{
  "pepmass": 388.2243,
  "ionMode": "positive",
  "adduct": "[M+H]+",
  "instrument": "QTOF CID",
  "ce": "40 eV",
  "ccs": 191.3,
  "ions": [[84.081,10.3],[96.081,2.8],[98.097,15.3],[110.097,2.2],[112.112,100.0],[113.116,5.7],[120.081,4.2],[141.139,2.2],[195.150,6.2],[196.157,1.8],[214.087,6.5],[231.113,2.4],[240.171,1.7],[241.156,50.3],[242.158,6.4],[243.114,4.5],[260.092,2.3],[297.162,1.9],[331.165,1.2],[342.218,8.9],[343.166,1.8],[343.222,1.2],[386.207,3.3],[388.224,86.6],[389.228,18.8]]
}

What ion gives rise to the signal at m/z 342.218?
C20H28N3O2+
Hallmark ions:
120.081 = phenylalanine immonium
Q: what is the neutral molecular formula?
C21H29N3O4
So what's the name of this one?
(2S)-2-({1-[(1-ethylpyrrolidin-2-yl)methyl]-5-oxopyrrolidin-3-yl}formamido)-3-phenylpropanoic acid
Tentative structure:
CCN1CCCC1CN1CC(C(=O)NC(Cc2ccccc2)C(=O)O)CC1=O
